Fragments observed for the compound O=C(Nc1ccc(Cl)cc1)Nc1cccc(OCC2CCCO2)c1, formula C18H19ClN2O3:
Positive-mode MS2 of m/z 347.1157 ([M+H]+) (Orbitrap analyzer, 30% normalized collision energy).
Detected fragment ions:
43.0176 8
57.0695 6
67.0538 10
85.0643 36
110.0595 12
128.0256 100
136.0389 3
176.1067 2
263.0580 17
